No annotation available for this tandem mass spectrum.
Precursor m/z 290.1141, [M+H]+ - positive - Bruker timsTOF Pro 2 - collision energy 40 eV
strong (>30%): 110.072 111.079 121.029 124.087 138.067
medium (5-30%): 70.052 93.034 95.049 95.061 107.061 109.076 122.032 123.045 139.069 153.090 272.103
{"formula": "C14H15N3O4", "smiles": "Cc1[nH]nc(C)c1NC(=O)COc1cccc(C(=O)O)c1"}
